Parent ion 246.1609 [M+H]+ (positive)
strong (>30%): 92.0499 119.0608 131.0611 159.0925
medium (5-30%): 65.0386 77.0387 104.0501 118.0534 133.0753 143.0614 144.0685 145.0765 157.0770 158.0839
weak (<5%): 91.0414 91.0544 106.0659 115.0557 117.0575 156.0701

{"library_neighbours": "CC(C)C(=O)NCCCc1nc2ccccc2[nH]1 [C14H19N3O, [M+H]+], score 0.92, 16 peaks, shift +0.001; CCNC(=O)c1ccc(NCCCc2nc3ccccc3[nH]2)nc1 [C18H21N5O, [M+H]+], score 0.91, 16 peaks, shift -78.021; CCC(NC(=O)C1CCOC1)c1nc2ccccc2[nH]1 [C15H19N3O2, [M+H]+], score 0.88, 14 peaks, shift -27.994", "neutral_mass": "245.1528", "candidate_formulas": "C14H19N3O (+3.3 ppm), C12H24NO2P (-3.4 ppm), C13H24ClNO (-4.2 ppm), C9H19F4N3 (+8.6 ppm), C7H16FN9 (+9.6 ppm); 6 CHNOPSFCl formulas within 10 ppm", "formula": "C14H19N3O", "fragments": "159.0925 C10H11N2+, 131.0611 C8H7N2+, 92.0499 C6H6N+", "diagnostic_ions": "77.0387 = phenyl", "rdbe": "7", "smiles": "CCCC(=O)NCCCc1nc2ccccc2[nH]1", "instrument": "Bruker timsTOF Pro 2", "collision_energy": "60 eV", "ccs": "158.8"}
